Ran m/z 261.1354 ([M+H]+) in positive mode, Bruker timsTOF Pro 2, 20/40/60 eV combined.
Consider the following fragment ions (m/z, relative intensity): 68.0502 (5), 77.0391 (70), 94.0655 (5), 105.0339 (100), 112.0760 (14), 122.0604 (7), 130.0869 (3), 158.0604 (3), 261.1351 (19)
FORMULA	C13H16N4O2
SMILES	CC(O)Cn1cc(CNC(=O)c2ccccc2)nn1
